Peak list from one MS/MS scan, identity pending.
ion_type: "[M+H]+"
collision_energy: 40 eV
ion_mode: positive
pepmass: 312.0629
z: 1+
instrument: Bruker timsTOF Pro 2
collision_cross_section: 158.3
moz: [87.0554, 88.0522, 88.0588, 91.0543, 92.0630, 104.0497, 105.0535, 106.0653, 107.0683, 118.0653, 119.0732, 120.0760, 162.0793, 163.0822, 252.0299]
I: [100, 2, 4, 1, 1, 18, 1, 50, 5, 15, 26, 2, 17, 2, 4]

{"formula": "C10H12F3N3O3S", "groups": "sulfone; aniline nitrogen; urea; benzene ring; trifluoromethyl", "smiles": "NC(=O)NCCNc1ccccc1S(=O)(=O)C(F)(F)F"}
